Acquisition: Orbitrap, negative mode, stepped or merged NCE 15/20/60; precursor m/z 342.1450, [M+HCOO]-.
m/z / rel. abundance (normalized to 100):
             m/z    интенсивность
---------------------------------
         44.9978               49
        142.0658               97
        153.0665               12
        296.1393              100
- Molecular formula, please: C17H19N3O2
- Assign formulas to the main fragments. 296.1393 C17H18N3O2-, 153.0665 C7H9N2O2-, 142.0658 C10H8N-
- Annotated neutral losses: CH2O2 (formic acid from the adduct) to 296.1393
- Structure, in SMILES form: O=C(NCC(=O)N1CCCC1)Nc1ccc2ccccc2c1
